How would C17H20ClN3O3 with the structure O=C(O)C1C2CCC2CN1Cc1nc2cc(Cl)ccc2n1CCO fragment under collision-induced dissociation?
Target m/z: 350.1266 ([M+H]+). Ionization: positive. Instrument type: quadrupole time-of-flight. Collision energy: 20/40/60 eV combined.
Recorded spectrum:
**tall, over 30%** 154.087 [C8H12NO2+] / 209.049 [C10H10ClN2O+] / 350.127 [C17H21ClN3O3+]
**medium, 5 to 30%** 96.081 [C6H10N+] / 126.092 [C7H12NO+] / 153.022 [C7H6ClN2+] / 165.023 [C8H6ClN2+] / 166.030 / 180.046 / 181.054 [C9H10ClN2+] / 197.048 [C9H10ClN2O+] / 304.122 [C16H19ClN3O+]
Ion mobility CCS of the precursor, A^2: 180.3
